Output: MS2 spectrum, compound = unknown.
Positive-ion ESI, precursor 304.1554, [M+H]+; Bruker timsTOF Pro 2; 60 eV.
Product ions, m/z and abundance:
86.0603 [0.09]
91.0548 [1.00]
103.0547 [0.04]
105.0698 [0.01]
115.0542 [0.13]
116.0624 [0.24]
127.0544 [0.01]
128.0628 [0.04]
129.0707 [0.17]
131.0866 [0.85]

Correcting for [M+H]+, the parent compound comes out at 304.1554 - 1.0073 = 303.1481 Da.
Of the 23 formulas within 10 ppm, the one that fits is C17H21NO4 (+3.5 ppm, RDBE 8).
Fragment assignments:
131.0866 C10H11+, loss of C7H11NO4
129.0707 C10H9+, loss of C7H13NO4
128.0628 C10H8+, loss of C7H14NO4
116.0624 C9H8+, loss of C8H14NO4
115.0542 C9H7+, loss of C8H15NO4
103.0547 C8H7+, loss of C9H15NO4
91.0548 C7H7+, loss of C10H15NO4; benzyl/tropylium
86.0603 C4H8NO+, loss of C13H14O3
Which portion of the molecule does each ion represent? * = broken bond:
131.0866 *C1CCCc2ccccc21
129.0707 *C1CCCc2ccccc21
116.0624 *CCCc1ccccc1*
115.0542 *CCCc1ccccc1*
The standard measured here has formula C17H21NO4 and structure O=C(O)C1CN(C(=O)CC2CCCc3ccccc32)CCO1.
Configuration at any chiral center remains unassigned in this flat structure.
